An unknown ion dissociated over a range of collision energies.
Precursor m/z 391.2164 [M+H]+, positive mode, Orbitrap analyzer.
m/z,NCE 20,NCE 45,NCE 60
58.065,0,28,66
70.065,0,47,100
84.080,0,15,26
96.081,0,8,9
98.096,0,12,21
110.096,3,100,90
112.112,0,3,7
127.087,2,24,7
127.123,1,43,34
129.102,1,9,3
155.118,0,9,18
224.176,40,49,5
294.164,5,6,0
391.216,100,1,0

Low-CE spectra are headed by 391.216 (C20H31N4O2S+); high-CE spectra are headed by 70.065 (C4H8N+).
Annotate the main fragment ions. 224.176 C12H22N3O+; 155.118 C8H15N2O+; 127.123 C7H15N2+; 127.087 C6H11N2O+; 110.096 C7H12N+; 98.096 C6H12N+; 84.080 C5H10N+; 70.065 C4H8N+. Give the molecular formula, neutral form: C20H30N4O2S. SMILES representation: C(=O)(CN1CCCC(CNC(=O)C2CCCN2)C1)N1CCc2sccc2C1.
